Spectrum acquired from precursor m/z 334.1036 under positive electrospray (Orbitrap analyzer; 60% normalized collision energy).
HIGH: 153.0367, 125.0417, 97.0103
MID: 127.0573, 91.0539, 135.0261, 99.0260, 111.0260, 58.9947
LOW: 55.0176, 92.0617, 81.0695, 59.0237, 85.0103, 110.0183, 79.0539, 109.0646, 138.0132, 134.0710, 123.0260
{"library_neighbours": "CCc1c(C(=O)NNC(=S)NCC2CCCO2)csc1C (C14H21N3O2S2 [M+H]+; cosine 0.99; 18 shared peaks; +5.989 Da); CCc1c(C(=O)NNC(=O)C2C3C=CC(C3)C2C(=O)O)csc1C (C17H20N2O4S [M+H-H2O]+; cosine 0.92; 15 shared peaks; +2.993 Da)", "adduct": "[M+H]+", "neutral_mass": "333.0970", "formula": "C16H19N3OS2", "fragments": "153.0367 C8H9OS+, 135.0261 C8H7S+, 127.0573 C7H11S+, 125.0417 C7H9S+, 111.0260 C6H7S+, 99.0260 C5H7S+, 97.0103 C5H5S+, 91.0539 C7H7+", "groups": "amide, benzene ring, thiophene", "smiles": "CCc1c(C(=O)NNC(=S)NCc2ccccc2)csc1C"}
